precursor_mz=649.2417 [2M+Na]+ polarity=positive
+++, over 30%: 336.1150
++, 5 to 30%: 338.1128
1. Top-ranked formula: C17H19N3OS
2. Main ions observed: 336.1150 C17H19N3NaOS+
3. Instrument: Bruker timsTOF Pro 2
4. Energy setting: 40 eV
5. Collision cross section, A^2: 241.7
